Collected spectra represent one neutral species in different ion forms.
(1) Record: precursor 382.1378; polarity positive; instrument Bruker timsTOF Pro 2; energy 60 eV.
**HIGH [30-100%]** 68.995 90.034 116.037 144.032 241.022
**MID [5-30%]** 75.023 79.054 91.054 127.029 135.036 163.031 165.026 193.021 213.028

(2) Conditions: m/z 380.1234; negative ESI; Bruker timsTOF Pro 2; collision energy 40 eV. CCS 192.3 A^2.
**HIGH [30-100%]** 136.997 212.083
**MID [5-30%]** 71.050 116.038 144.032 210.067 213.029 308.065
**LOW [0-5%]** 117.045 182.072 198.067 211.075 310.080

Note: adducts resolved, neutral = 381.1305 from 382.1378 as [M+H]+; 381.1307 from 380.1234 as [M-H]-.
MolecularFormula: C18H18F3N3O3. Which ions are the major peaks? from the [M+H]+ precursor, 241.022 C10H4F3N2O2+; 144.032 C8H4N2O+; 116.037 C7H4N2+; 90.034 C6H4N+; 68.995 CF3+. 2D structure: CC1(C)C(NC(=O)c2ccc(-c3noc(C(F)(F)F)n3)cc2)C2CCOC21. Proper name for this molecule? N-{7,7-dimethyl-2-oxabicyclo[3.2.0]heptan-6-yl}-4-[5-(trifluoromethyl)-1,2,4-oxadiazol-3-yl]benzamide.
